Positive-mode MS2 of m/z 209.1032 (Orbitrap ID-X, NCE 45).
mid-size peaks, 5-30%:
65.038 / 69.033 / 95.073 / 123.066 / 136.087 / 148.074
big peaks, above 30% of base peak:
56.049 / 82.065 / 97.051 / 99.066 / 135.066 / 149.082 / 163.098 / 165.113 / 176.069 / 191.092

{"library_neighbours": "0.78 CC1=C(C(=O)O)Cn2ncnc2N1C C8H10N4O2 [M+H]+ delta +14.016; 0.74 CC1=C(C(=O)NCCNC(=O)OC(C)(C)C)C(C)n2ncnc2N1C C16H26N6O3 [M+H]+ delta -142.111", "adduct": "[M+H]+", "neutral_mass": "208.0960", "formula": "C9H12N4O2", "fragments": "191.092 C9H11N4O+, 149.082 C7H9N4+, 82.065 C5H8N+", "smiles": "CC1=C(C(=O)O)C(C)n2ncnc2N1C"}
